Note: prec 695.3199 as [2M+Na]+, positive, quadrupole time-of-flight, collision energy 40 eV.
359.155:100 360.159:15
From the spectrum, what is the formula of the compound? C18H22F2N2O2
Precursor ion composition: C36H44F4N4NaO4+
Which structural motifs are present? amide; lactam; benzene ring; aryl fluoride
Candidate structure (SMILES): CN(CCN1CCCC1=O)C(=O)C1(c2ccc(F)cc2F)CCC1
Common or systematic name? 1-(2,4-difluorophenyl)-N-methyl-N-[2-(2-oxopyrrolidin-1-yl)ethyl]cyclobutane-1-carboxamide
